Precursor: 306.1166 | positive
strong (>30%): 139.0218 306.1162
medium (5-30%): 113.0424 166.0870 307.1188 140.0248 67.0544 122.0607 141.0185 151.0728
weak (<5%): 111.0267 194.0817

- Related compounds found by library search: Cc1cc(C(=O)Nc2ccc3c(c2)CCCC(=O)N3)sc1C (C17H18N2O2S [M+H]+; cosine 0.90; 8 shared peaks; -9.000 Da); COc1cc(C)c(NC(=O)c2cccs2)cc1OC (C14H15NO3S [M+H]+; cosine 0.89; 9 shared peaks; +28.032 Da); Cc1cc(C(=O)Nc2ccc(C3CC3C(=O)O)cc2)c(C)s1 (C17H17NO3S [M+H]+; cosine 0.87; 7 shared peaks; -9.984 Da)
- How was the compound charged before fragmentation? [M+H]+
- Formula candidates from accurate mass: C11H14F3N5O2 (-2.1 ppm), C16H19NO3S (+2.5 ppm), C12H18F2N3O2P (-3.8 ppm), C10H20N5O2PS (+5.9 ppm), C9H22ClFN3O3P (+7.2 ppm); 38 CHNOPSFCl formulas within 10 ppm
- What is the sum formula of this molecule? C16H19NO3S
- Can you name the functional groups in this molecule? amide; methoxy; benzene ring; thiophene
- Compound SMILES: c1(C(=O)Nc2cc(OC)c(OC)cc2C)cc(C)c(C)s1
- MS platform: Bruker timsTOF Pro 2
- Collision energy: stepped 20/40/60 eV
- CCS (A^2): 175.4
